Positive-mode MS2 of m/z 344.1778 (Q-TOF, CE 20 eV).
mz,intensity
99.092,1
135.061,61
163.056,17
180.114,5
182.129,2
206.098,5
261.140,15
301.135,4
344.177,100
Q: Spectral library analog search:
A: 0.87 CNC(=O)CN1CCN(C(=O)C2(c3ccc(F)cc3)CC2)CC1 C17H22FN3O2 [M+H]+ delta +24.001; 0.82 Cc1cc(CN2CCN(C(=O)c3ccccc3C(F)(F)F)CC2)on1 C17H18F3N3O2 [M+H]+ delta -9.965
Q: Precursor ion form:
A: [M+H]+
Q: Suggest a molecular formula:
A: C19H22FN3O2
Q: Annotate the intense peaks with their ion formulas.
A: 261.140 C15H18FN2O+; 163.056 C10H8FO+; 135.061 C9H8F+
Q: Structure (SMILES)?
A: Cc1cc(CN2CCN(C(=O)C3(c4ccc(F)cc4)CC3)CC2)no1
